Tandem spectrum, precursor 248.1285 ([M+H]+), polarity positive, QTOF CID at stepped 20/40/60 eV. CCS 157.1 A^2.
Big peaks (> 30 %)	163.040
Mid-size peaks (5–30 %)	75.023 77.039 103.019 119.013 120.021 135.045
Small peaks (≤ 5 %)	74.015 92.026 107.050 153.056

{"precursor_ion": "C14H18NO3+", "diagnostic_ions": "77.039 = phenyl", "formula": "C14H17NO3", "groups": "ester, amide, methoxy, benzene ring", "smiles": "CCN(C(=O)c1ccc(C(=O)OC)cc1)C1CC1"}
